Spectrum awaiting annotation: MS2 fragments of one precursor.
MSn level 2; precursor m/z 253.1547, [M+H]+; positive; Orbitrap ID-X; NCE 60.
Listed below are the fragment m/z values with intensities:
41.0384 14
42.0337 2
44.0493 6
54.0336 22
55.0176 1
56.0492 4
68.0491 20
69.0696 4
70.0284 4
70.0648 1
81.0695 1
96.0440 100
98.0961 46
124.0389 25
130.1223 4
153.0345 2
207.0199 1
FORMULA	C13H20N2O3
SMILES	COCC1CCN(C(=O)CCc2ccon2)CC1
